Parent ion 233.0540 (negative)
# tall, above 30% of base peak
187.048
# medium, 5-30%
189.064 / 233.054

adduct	[M-H]-
formula	C9H9F3N2O2
precursor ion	C9H8F3N2O2-
fragments	189.064 C8H8F3N2-, 187.048 C8H6F3N2-
smiles	O=C(O)c1c(C(F)(F)F)nc2n1CCCC2
instrument	Orbitrap ID-X
collision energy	NCE 15
